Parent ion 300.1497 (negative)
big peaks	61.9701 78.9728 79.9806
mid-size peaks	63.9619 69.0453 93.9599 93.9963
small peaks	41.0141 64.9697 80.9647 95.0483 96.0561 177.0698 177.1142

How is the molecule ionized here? [M-H]-
What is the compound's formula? C12H23N5O2S
Annotated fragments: 93.9963 CH4NO2S-; 79.9806 H2NO2S-; 78.9728 HNO2S-; 63.9619 O2S-; 61.9701 NOS-
Inferred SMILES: CCn1c(C)nnc1CN1CCCCC1CS(N)(=O)=O
Instrument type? Orbitrap ID-X
Energy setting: NCE 60%
